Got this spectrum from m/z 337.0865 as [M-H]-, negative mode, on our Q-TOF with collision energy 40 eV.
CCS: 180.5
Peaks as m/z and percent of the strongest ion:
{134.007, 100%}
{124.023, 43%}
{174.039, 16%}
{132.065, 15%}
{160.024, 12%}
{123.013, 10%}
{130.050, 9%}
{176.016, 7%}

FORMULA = C15H18N2O5S
SMILES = COCCN(CC(=O)O)C(=O)CC1Sc2ccccc2NC1=O
